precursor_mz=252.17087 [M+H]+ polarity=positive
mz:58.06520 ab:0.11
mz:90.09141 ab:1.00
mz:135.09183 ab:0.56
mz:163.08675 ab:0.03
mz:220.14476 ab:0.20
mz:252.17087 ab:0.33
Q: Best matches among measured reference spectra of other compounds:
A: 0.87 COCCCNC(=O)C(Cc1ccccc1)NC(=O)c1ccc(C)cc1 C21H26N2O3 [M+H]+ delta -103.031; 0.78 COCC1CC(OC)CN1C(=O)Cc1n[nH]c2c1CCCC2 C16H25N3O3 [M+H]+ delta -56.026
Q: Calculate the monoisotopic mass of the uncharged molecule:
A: 251.1634
Q: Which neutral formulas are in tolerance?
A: C13H21N3O2 (+0.9 ppm), C10H22FN3O3 (-3.7 ppm), C8H22ClN7 (+4.3 ppm)
Q: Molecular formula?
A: C13H21N3O2
Q: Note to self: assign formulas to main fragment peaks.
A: 220.14476 C12H18N3O+, 135.09183 C8H11N2+, 90.09141 C4H12NO+, 58.06520 C3H8N+
Q: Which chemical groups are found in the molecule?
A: amide; methoxy; pyrazole
Q: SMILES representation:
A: COCCN(C)C(=O)C1CC(C)Cc2cn[nH]c21
Q: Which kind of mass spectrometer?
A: Orbitrap ID-X
Q: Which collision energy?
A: NCE 20
